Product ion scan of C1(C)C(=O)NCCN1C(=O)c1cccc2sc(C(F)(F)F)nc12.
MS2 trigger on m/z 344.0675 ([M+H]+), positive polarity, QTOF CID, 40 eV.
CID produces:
201.9943 = 0.180 C8H3F3NS+; 229.0054 = 0.133 C9H4F3N2S+; 229.9891 = 1.000 C9H3F3NOS+; 247.9988 = 0.052; 273.0332 = 0.115
CCS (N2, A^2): 171.6
